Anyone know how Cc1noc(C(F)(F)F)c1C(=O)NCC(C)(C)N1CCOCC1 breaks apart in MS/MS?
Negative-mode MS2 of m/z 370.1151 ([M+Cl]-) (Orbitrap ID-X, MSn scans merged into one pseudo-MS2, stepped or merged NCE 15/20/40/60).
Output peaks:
dominant: 150.017, 334.138, 370.115, 68.995, 106.066
